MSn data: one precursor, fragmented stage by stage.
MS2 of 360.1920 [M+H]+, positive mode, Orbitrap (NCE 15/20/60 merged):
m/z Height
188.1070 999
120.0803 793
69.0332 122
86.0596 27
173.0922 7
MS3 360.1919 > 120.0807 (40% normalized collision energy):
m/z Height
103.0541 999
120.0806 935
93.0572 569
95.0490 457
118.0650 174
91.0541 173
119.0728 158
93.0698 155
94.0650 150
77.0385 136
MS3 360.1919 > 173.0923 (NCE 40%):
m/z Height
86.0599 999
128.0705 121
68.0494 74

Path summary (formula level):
C19H26N3O4+ -(C11H16N2O4)-> C8H10N+
C19H26N3O4+ -(C12H13NO)-> C7H13N2O3+
{"formula": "C19H25N3O4", "smiles": "CC(=O)N1CC(O)CC1C(=O)NC(C)c1ccc(NC(=O)C2CC2)cc1"}
